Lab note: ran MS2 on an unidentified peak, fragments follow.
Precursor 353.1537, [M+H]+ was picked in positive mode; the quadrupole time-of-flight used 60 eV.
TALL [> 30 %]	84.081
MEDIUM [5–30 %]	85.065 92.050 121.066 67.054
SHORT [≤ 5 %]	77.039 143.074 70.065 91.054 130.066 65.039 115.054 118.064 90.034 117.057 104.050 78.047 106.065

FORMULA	C17H24N2O4S
SMILES	O=C(Nc1cccc(S(=O)(=O)N2CCCCC2)c1)C1CCOCC1
